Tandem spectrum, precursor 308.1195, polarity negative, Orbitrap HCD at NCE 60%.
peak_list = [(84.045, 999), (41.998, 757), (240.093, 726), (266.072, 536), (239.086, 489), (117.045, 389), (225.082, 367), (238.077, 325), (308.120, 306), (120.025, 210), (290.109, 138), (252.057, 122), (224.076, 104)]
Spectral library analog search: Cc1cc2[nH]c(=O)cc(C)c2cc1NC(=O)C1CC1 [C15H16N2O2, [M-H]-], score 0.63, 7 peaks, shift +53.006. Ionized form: [M-H]-. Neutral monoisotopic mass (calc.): 309.1277. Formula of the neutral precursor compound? C18H16FN3O. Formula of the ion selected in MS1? C18H15FN3O-. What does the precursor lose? H2O (water) to 290.109. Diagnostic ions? 41.998 = cyanate. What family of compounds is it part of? Azoles / Imidazoles. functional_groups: amide, benzene ring, pyridine, imidazole, aryl fluoride. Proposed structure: Cc1ccn2c(NC(=O)C3CC3)c(-c3ccc(F)cc3)nc2c1.
